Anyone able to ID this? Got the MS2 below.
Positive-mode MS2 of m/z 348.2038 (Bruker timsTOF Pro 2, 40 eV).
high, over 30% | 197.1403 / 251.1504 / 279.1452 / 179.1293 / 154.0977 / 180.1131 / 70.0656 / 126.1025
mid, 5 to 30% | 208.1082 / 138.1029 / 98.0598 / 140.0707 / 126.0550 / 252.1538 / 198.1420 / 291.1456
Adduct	[M+H]+
Formula	C17H25N5O3
Smiles	CCCc1n[nH]c(C2CN(C(=O)C3CC(=O)N(C4CC4)C3)CCO2)n1
